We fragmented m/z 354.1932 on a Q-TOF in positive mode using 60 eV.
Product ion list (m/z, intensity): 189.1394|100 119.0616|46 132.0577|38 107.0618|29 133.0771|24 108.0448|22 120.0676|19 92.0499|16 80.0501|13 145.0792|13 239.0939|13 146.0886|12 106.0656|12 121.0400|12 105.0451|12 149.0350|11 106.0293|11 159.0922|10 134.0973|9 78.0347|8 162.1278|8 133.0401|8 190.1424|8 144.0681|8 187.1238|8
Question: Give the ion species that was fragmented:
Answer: [M+H]+
Question: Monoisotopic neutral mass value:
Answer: 353.1852
Question: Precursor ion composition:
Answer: C19H24N5O2+
Question: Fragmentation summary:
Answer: 189.1394 C12H17N2+; 132.0577 C7H6N3+; 119.0616 C7H7N2+
Question: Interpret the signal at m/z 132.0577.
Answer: C7H6N3+
Question: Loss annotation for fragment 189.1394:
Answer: C7H7N3O2
Question: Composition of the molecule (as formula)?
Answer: C19H23N5O2
Question: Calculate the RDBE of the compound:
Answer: 11
Question: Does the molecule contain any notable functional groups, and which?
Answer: amide; aniline nitrogen; pyridine; piperidine
Question: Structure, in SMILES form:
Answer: CC1CCN(c2ccc(CNC(=O)c3ccc(C(N)=O)nc3)cn2)CC1
